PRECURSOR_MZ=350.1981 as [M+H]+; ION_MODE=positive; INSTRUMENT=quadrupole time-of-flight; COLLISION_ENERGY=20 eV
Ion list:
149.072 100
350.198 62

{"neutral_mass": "349.1903", "precursor_ion": "C20H24N5O+", "fragments": "149.072 C8H9N2O+", "formula": "C20H23N5O", "smiles": "CN(C)c1ncccc1C(=O)N1CCCN(c2ccccc2C#N)CC1"}
